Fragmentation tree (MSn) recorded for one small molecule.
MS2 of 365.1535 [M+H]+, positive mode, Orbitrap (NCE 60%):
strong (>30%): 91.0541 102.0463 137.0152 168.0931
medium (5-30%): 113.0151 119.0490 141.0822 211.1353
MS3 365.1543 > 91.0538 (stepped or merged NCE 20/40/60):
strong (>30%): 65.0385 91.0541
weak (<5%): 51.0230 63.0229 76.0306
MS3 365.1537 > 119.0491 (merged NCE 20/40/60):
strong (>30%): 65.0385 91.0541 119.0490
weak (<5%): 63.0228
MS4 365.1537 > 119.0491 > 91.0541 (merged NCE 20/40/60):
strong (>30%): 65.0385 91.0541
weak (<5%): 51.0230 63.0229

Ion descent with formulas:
C18H23ClFN4O+ -(C11H16ClFN4O)-> C7H7+
C18H23ClFN4O+ -(C10H16ClFN4)-> C8H7O+ -(CO)-> C7H7+
Which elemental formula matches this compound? C18H22ClFN4O. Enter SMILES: CCc1ncnc(N2CCN(C(CO)c3ccc(Cl)cc3)CC2)c1F.
